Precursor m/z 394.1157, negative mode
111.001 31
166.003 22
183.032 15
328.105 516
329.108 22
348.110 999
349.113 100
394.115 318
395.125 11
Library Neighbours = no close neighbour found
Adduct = [M+HCOO]-
Formula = C15H19ClF3N3O
Fragments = 348.110 C15H18ClF3N3O-; 111.001 C6H4Cl-
Smiles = O=C(NCc1ccc(Cl)cc1)NCC1CCN(CC(F)(F)F)C1
Instrument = Bruker timsTOF Pro 2
Collision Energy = 20/40/60 eV combined
Ccs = 189.7
